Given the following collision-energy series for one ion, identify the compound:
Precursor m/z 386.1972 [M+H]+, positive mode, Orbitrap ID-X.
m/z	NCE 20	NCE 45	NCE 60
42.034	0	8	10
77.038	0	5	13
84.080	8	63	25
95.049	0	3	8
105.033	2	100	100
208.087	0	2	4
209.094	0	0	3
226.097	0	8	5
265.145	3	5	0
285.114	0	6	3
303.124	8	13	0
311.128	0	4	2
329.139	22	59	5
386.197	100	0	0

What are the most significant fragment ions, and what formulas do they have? 329.139 C20H17N4O+, 303.124 C18H15N4O+, 84.080 C5H10N+, 77.038 C6H5+, 42.034 C2H4N+
Predicted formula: C23H23N5O
Putative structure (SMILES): N1(c2nc3ccc(C)cc3cc2-c2noc(-c3ccccc3)n2)CCN(C)CC1
Putative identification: 6-methyl-2-(4-methylpiperazin-1-yl)-3-(5-phenyl-1,2,4-oxadiazol-3-yl)quinoline
